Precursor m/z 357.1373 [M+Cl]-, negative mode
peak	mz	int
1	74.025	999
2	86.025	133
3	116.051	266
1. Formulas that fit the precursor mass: C20H22N2O2 (-0.7 ppm), C15H23ClN6 (+1.9 ppm), C17H23FN2O3 (-4.3 ppm); 14 CHNOPSFCl formulas within 5 ppm
2. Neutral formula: C20H22N2O2
3. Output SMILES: CC(CNC(Cc1c[nH]c2ccccc12)C(=O)O)c1ccccc1
4. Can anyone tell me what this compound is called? N-(2-phenylpropyl)tryptophan
5. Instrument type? Orbitrap ID-X
6. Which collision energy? NCE 60
